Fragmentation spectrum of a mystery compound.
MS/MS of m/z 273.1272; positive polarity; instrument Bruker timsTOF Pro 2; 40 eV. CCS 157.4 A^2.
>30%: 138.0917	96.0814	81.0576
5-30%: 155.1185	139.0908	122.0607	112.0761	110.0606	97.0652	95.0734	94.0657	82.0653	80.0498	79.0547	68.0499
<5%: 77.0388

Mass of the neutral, [M+H]+ basis: 273.1272 - 1.0073 = 272.1199 Da
Taking C12H20N2O3S from the 26 candidates at 10 ppm (+1.7 ppm error, RDBE 4).
Breaking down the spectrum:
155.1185 C8H15N2O+, loss of C4H6O2S
138.0917 C8H12NO+, loss of C4H9NO2S
96.0814 C6H10N+, loss of C6H11NO3S
95.0734 C6H9N+, loss of C6H12NO3S
82.0653 C5H8N+, loss of C7H13NO3S
81.0576 C5H7N+, loss of C7H14NO3S
80.0498 C5H6N+, loss of C7H15NO3S
Conclusion: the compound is c1(C)noc(C)c1CC(C)NS(=O)(=O)C1CCC1, formula C12H20N2O3S.
